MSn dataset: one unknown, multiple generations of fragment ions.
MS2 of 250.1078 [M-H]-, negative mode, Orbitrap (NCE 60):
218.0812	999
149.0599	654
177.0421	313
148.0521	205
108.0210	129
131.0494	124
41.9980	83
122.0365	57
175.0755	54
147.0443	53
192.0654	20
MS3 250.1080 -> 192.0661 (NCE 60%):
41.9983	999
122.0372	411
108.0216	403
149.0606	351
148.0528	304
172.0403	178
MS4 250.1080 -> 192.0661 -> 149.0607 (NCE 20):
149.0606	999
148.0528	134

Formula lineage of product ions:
C13H16NO4- -(C3H6O)-> C10H10NO3- -(CHNO)-> C9H9O2-
formula: C13H17NO4
smiles: C=CCc1cc(OC)c(O)c(C(=O)NCCO)c1
name: Alibendol
